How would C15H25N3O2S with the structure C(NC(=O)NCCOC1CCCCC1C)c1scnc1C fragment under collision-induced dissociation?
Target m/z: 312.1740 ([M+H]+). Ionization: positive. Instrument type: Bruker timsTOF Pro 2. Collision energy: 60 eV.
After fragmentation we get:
strong (>30%): 100.022 [C4H6NS+] 112.022 [C5H6NS+] 113.030 [C5H7NS+] 155.028 [C6H7N2OS+]
medium (5-30%): 85.011 86.007 [C3H4NS+]
weak (<5%): 73.011 95.061 [C5H7N2+] 102.038
